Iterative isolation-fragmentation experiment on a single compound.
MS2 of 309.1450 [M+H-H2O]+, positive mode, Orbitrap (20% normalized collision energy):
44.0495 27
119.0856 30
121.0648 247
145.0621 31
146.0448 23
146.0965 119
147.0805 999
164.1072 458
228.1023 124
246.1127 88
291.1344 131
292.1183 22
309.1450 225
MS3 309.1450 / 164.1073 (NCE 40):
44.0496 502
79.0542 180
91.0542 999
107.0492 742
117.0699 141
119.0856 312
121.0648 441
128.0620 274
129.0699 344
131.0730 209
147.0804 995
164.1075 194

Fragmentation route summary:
C15H21N2O5+, minus C5H7NO4 gives C10H14NO+
formula: C15H22N2O6
class: Organic acids and derivatives > Carboxylic acids and derivatives > Amino acids, peptides, and analogues
smiles: CC(NC(=O)C(N)CC(O)C(=O)O)C(O)C12CC1CC=CC2=O
